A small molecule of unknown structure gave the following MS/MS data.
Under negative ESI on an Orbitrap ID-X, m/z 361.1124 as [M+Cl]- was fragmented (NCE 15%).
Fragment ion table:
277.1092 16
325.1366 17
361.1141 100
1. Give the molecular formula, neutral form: C19H19FN2O2
2. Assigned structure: O=C(Cc1cccc(F)c1)NC1CCC(=O)NC1c1ccccc1
3. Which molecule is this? rac-2-(3-fluorophenyl)-N-[(2R,3S)-6-oxo-2-phenylpiperidin-3-yl]acetamide
